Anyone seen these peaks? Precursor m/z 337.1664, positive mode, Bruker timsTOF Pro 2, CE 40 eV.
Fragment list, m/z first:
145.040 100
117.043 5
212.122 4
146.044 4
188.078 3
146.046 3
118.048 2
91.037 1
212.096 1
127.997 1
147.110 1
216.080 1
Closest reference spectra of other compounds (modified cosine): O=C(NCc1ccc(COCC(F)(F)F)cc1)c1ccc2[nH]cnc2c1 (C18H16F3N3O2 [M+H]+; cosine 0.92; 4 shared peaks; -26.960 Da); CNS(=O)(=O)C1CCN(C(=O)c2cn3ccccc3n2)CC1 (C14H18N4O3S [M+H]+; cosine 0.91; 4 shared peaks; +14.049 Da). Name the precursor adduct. [M+H]+. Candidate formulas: C16H29FO2S2 (-0.5 ppm), C11H22ClFN8O (+0.6 ppm), C19H20N4O2 (+1.5 ppm), C11H21F5N4O2 (+2.0 ppm), C18H25ClN2O2 (-4.0 ppm); 44 CHNOPSFCl formulas within 10 ppm. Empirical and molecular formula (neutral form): C19H20N4O2. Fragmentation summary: 145.040 C8H5N2O+; 117.043 C7H5N2+. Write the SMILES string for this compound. CCc1ccccc1NC(=O)CN(C)C(=O)c1ccc2[nH]cnc2c1.
